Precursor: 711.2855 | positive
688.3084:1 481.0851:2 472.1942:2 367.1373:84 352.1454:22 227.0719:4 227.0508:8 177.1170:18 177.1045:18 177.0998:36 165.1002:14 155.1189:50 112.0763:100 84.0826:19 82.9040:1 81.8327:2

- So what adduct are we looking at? [2M+Na]+
- Which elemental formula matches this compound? C17H20N4O4
- Assign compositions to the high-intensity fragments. 367.1373 C17H20N4NaO4+; 155.1189 C8H15N2O+; 112.0763 C6H10NO+
- Deduced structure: CN(CCN1CCCC1=O)Cc1nc(-c2ccc3c(c2)OCO3)no1
- Instrument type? Bruker timsTOF Pro 2
- Collision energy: 60 eV
- CCS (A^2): 244.6
